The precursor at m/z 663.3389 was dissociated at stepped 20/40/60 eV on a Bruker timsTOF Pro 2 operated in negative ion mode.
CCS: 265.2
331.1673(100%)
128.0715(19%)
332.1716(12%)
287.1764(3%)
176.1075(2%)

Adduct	[2M-H]-
Neutral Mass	332.1736
Formula	C18H24N2O4
Precursor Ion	C36H47N4O8-
Fragments	331.1673 C18H23N2O4-, 128.0715 C6H10NO2-
Name	1-{2-[1-(2-ethylphenyl)-N-methylformamido]acetyl}piperidine-4-carboxylic acid
Smiles	N(C)(CC(=O)N1CCC(C(=O)O)CC1)C(=O)c1ccccc1CC
